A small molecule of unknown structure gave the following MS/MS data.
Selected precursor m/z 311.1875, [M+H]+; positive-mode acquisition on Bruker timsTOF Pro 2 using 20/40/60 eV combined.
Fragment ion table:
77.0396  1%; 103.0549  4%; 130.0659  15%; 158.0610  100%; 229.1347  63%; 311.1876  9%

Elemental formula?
C18H22N4O
Q: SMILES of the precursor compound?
Cc1[nH]c2ccccc2c1C(=O)NCC(C)Cn1ccnc1C
